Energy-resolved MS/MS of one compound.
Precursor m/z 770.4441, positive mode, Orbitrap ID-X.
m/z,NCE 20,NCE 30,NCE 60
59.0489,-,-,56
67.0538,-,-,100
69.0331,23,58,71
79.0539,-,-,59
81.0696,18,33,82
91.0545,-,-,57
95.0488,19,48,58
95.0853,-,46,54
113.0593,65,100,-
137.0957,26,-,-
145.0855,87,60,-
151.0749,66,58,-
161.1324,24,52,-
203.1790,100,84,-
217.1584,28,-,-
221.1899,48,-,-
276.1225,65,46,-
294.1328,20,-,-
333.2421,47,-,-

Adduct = [M+H]+
Fragments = 161.1324 C12H17+, 151.0749 C9H11O2+, 145.0855 C7H13O3+, 137.0957 C9H13O+, 113.0593 C6H9O2+, 95.0853 C7H11+, 95.0488 C6H7O+, 91.0545 C7H7+
Formula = C43H63NO11
Smiles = COC1CC(OC2C(C)=CCC3CC(CC4(CCC(C)C(C5CCCCC5)O4)O3)OC(=O)C3C=C(C)C(=NO)C4OCC(=CC=CC2C)C34O)OC(C)C1O
Name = selamectin
